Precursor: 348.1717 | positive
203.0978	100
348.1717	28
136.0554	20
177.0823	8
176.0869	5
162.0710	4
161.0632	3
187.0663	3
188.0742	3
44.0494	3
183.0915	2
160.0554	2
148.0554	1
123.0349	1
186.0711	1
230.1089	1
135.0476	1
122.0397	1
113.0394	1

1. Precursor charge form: [M+H]+
2. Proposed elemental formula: C18H22FN3O3
3. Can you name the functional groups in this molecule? amide; alcohol; benzene ring; pyrazole; aryl fluoride
4. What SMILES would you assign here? Cc1c(C(C)NC(=O)C2(O)CCOCC2)cnn1-c1ccc(F)cc1
5. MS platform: Orbitrap ID-X
6. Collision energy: NCE 20/30/60 merged
